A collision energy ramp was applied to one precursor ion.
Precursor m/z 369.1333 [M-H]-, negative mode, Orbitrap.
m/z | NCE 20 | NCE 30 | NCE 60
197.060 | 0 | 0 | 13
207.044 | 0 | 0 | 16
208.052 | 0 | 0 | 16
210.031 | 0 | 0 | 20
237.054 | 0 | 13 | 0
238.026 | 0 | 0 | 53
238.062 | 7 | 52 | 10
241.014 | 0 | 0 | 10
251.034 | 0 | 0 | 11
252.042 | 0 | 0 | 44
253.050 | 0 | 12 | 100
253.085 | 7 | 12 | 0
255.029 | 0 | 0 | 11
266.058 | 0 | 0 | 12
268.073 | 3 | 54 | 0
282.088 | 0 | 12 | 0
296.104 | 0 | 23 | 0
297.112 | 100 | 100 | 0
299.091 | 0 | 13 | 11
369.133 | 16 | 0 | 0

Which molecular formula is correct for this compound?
C21H22O6
What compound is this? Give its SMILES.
CCOc1cc2c(C(=O)O)cc3ccc(OC)c(OCC)c3c2cc1OC
